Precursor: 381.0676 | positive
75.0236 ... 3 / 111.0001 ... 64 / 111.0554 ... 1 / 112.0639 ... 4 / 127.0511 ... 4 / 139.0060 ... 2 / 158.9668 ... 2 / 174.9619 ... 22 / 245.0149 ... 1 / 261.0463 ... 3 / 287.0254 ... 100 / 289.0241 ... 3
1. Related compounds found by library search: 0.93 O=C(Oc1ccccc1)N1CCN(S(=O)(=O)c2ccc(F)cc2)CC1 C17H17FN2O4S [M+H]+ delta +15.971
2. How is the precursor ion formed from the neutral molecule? [M+H]+
3. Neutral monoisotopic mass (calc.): 380.0598
4. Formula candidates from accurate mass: C12H14F2N4O6S (+0.3 ppm), C17H17ClN2O4S (+1.5 ppm), C10H13F5N4O4S (+6.7 ppm); 192 CHNOPSFCl formulas within 10 ppm
5. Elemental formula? C17H17ClN2O4S
6. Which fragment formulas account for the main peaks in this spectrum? 287.0254 C11H12ClN2O3S+; 174.9619 C6H4ClO2S+; 127.0511 C5H7N2O2+; 112.0639 C5H8N2O+; 111.0001 C6H4Cl+
7. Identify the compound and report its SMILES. O=C(Oc1ccccc1)N1CCN(S(=O)(=O)c2cccc(Cl)c2)CC1
8. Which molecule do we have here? phenyl 4-(3-chlorobenzenesulfonyl)piperazine-1-carboxylate
9. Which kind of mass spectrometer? Bruker timsTOF Pro 2
10. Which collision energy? 20/40/60 eV combined
11. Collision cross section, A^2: 187.1
